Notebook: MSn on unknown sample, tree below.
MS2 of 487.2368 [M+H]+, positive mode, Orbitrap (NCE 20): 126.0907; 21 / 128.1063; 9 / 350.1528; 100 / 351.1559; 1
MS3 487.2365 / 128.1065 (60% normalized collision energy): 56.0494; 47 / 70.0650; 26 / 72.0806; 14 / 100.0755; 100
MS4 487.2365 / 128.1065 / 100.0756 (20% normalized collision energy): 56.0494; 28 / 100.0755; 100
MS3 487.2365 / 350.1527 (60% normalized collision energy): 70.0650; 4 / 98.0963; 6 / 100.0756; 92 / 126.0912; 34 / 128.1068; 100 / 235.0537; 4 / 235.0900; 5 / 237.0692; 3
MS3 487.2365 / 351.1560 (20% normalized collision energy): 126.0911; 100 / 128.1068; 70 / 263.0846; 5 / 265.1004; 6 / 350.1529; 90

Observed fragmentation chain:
C25H35N4O4S+, minus C18H21N3O3S gives C7H14NO+, minus C2H4 gives C5H10NO+
C25H35N4O4S+, minus C8H11NO gives C17H24N3O3S+
Q: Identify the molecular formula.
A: C25H34N4O4S
Q: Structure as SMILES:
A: COc1ccc(C)cc1NC(=O)CSc1nc(=O)n(CCCN2CCOCC2)c2c1CCCC2
